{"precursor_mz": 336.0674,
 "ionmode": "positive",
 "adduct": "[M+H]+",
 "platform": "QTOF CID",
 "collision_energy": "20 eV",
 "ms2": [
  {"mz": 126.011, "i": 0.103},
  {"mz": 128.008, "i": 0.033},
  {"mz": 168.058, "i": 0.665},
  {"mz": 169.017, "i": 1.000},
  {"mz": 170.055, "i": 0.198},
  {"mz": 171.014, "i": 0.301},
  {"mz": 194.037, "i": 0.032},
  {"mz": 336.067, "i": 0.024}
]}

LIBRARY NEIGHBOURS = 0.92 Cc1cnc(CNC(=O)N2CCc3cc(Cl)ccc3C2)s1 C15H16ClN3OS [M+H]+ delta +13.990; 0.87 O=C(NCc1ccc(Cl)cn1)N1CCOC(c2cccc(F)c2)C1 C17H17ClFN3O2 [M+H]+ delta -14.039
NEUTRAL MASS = 335.0592
FORMULA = C16H15Cl2N3O
SMILES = O=C(NCc1ccc(Cl)cn1)N1CCc2c(Cl)cccc2C1
